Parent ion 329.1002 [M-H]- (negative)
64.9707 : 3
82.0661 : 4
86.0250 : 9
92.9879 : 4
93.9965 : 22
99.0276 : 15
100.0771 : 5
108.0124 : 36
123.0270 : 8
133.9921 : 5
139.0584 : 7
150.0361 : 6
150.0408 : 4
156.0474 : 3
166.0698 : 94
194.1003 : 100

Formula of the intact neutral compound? C14H22N2O3S2
Give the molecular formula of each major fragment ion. 194.1003 C11H16NS-, 166.0698 C9H12NS-, 139.0584 C8H11S-, 133.9921 C3H4NO3S-, 123.0270 C7H7S-, 108.0124 C2H6NO2S-, 100.0771 C5H10NO-, 93.9965 CH4NO2S-
Can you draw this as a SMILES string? CNS(=O)(=O)CC(=O)N(Cc1cc2c(s1)CCC2)C(C)C
MS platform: Bruker timsTOF Pro 2
CE: 40 eV
CCS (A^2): 180.2
